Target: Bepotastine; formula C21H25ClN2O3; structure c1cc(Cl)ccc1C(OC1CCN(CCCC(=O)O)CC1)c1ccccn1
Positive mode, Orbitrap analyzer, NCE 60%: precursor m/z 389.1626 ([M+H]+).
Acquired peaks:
202.042:18 170.118:4 167.073:100 124.112:5 87.044:11 84.081:5 56.049:2 43.018:3
